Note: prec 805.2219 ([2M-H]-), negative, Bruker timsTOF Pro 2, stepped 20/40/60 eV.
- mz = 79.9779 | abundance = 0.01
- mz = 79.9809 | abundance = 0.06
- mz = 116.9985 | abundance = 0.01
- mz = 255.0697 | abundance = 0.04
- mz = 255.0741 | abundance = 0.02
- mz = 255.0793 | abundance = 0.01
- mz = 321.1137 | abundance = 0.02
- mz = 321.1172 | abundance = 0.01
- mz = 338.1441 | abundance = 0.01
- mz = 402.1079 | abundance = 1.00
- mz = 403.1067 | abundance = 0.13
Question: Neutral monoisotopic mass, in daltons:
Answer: 403.1137
Question: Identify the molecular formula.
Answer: C18H21N5O2S2
Question: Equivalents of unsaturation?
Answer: 11
Question: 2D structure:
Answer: n1c(-c2cccnc2)nc2sc(C)c(C)c2c1N1CCC(S(N)(=O)=O)CC1
